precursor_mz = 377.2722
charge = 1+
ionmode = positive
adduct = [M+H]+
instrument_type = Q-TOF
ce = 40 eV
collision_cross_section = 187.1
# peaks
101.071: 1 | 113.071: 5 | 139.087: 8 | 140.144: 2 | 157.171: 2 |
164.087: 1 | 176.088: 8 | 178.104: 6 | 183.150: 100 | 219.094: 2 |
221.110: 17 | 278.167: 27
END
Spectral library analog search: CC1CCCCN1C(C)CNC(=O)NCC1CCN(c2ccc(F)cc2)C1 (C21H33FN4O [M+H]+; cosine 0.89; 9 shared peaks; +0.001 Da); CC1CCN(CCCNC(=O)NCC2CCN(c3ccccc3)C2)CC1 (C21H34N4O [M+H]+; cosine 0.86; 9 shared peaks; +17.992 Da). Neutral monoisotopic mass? 376.2638. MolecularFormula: C21H33FN4O. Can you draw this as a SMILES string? CC1CCCCN1CCCNC(=O)NCC1CCN(c2ccc(F)cc2)C1.
